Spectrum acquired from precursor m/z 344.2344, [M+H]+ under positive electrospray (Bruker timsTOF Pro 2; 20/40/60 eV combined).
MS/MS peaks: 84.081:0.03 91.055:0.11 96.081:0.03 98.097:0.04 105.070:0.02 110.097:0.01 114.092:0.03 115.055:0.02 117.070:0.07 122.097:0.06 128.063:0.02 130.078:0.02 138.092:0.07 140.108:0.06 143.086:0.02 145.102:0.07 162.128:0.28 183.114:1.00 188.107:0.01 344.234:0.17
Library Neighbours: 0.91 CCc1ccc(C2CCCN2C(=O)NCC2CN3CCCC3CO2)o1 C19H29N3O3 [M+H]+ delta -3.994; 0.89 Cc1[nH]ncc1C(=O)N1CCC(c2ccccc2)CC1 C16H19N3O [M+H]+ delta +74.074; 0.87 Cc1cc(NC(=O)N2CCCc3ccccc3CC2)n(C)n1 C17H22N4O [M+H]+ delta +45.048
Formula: C20H29N3O2
Diagnostic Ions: 91.055 = benzyl/tropylium
Smiles: O=C(NCC1CN2CCCC2CO1)N1CCC(Cc2ccccc2)C1
